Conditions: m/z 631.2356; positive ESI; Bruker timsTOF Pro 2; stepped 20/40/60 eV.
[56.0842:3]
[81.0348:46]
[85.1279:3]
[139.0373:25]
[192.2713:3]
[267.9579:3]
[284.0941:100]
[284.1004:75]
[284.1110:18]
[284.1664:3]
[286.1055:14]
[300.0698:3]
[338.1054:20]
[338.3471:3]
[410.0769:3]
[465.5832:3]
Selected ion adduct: [2M+H]+. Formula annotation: C14H21NO5S. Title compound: 4-[5-(methoxymethyl)furan-2-carbonyl]-7,7-dimethyl-1lambda6,4-thiazepane-1,1-dione. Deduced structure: COCc1ccc(C(=O)N2CCC(C)(C)S(=O)(=O)CC2)o1.
